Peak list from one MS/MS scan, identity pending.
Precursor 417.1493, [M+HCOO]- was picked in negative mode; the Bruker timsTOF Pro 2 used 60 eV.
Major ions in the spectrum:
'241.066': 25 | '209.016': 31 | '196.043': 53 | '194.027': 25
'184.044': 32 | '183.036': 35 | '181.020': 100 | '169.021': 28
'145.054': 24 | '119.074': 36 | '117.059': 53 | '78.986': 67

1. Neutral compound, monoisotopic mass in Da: 372.1508
2. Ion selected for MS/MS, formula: C21H25N2O5S-
3. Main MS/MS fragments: 196.043 C9H10NO2S-; 181.020 C8H7NO2S-; 119.074 C8H9N-; 117.059 C8H7N-; 78.986 CH3O2S-
4. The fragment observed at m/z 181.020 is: C8H7NO2S-
5. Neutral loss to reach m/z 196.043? C12H15NO3
6. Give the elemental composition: C20H24N2O3S
7. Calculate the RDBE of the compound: 10
8. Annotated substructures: amide, sulfone, aniline nitrogen, benzene ring
9. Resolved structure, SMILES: Cc1ccc(S(C)(=O)=O)cc1NCC(=O)NC1CCCc2ccccc21
